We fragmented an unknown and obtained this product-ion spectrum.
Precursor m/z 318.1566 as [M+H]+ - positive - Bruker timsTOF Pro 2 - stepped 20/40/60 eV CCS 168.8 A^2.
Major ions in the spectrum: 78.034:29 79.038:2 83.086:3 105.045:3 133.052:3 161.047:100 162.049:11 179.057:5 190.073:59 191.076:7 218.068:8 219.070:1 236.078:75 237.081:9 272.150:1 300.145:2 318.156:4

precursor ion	C15H20N5O3+
fragments	236.078 C9H10N5O3+, 190.073 C8H8N5O+, 161.047 C7H5N4O+
formula	C15H19N5O3
groups	carboxylic acid; amide; pyridine
smiles	Cn1nnc2c(C(=O)N(CC(=O)O)C3CCCCC3)ccnc21
